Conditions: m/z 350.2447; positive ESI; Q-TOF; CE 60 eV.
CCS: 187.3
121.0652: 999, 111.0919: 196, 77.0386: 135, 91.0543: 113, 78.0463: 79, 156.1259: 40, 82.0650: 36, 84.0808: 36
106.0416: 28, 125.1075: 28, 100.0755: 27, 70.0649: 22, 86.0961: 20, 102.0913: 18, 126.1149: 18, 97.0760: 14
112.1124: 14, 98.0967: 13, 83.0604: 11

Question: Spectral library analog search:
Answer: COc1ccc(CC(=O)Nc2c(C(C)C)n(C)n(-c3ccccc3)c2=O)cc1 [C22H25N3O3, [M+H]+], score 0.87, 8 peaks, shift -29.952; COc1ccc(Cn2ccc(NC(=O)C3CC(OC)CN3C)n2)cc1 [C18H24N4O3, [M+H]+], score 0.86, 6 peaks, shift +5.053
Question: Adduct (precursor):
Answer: [M+H]+
Question: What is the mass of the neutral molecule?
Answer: 349.2365
Question: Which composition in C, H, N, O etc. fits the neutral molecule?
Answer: C19H31N3O3
Question: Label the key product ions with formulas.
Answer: 156.1259 C8H16N2O+; 121.0652 C8H9O+; 111.0919 C6H11N2+; 91.0543 C7H7+; 84.0808 C5H10N+; 82.0650 C5H8N+; 78.0463 C6H6+; 77.0386 C6H5+
Question: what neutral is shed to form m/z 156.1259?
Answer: C11H16NO2
Question: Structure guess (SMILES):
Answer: CCC1CN(CC(=O)NCc2ccc(OC)cc2)CCN1CC(C)O
